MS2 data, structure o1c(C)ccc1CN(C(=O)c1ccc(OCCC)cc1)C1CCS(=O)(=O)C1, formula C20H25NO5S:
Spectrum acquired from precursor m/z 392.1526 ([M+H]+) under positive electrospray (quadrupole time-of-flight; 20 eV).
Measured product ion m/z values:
5-30%: [163.076 [C10H11O2+] 298.112 [C14H20NO4S+]]
30-100%: [95.049 [C6H7O+]]
CCS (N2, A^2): 197.7
